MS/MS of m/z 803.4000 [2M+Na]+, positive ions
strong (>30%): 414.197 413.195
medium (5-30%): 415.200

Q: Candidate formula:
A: C23H26N4O2
Q: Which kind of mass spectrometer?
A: Bruker timsTOF Pro 2
Q: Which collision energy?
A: 20/40/60 eV combined
Q: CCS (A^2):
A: 287.7
